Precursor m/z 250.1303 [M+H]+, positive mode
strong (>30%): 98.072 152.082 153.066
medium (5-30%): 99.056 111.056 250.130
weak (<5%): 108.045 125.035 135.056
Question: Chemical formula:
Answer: C11H15N5O2
Question: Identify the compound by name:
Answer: 3-(3,5-dimethyl-1H-1,2,4-triazol-1-yl)-N-(5-methyl-1,2-oxazol-3-yl)propanamide
Question: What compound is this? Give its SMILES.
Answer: Cc1nc(C)n(CCC(=O)Nc2cc(C)on2)n1
Question: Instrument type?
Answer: Bruker timsTOF Pro 2
Question: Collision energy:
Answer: 20 eV
Question: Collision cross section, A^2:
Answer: 156.8
